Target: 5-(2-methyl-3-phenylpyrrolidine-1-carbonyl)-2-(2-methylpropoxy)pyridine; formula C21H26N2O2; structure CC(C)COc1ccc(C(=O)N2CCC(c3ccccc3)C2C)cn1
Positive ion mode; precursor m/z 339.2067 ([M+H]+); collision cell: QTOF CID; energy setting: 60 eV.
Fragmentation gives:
Peak m/z	Abundance	ion
78.035	0.10	C5H4N+
91.055	0.24	C7H7+
94.030	0.32	C5H4NO+
105.071	0.10	C8H9+
106.030	0.16	C6H4NO+
115.055	0.16	C9H7+
117.071	0.32	C9H9+
122.025	1.00	C6H4NO2+
124.040	0.41	C6H6NO2+
128.063	0.15	C10H8+
129.070	0.08	C10H9+
130.079	0.09	C10H10+
143.086	0.08	C11H11+
144.082	0.09	C10H10N+
145.096	0.22
160.113	0.39	C11H14N+
